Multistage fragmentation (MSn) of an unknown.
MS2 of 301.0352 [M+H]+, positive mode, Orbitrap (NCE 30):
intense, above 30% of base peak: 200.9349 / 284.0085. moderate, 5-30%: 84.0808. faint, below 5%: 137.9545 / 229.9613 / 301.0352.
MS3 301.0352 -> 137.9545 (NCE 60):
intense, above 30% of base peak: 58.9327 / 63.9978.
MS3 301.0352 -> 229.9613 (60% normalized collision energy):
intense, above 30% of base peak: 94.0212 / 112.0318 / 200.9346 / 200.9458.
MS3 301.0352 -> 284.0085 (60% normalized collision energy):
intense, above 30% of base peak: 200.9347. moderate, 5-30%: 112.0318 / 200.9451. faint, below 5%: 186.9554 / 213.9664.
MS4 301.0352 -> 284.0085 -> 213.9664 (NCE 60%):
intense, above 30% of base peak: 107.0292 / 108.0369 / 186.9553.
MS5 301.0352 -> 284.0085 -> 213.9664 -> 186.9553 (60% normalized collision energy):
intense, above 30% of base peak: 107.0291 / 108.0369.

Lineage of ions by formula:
C12H15BrFN2O+ -(C4H9N)-> C8H6BrFNO+
C12H15BrFN2O+ -(H3N)-> C12H12BrFNO+ -(C4H6O)-> C8H6BrFN+ -(CHN)-> C7H5BrF+
What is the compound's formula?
C12H14BrFN2O
Connectivity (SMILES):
C1CCN(C(=O)c2ccc(Br)cc2F)C1CN
